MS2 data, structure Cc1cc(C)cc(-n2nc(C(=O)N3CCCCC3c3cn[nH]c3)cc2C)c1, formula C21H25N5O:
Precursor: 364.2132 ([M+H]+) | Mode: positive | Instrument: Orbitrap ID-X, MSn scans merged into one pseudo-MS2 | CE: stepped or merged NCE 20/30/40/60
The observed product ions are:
peak_mz  rel. int.  assignment
79.0542  8
91.0542  9  C7H7+
115.0542  16
128.0494  8
135.0916  9  C8H11N2+
143.0729  9
155.0603  38
168.0682  15  C11H8N2+
169.0760  100  C11H9N2+
170.0839  86  C11H10N2+
213.1023  80  C13H13N2O+
231.1129  79
